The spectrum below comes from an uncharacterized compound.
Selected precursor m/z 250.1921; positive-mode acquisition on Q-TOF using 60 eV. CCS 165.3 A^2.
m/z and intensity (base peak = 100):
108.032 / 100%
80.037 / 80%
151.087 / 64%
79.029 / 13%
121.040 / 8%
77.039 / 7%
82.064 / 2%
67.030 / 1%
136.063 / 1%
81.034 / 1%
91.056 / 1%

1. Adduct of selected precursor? [M+H-H2O]+
2. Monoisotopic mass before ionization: 267.1947
3. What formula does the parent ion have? C14H24N3O+
4. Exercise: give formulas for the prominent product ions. 151.087 C8H11N2O+, 121.040 C6H5N2O+, 108.032 C5H4N2O+, 80.037 C4H4N2+, 79.029 C4H3N2+
5. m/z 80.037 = C4H4N2+
6. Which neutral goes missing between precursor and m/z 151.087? C6H13N
7. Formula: C14H25N3O2
8. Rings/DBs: 4
9. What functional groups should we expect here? amide, alcohol, pyrazole
10. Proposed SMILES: CCCC(C)(O)CNC(=O)c1cc(CC(C)C)n[nH]1
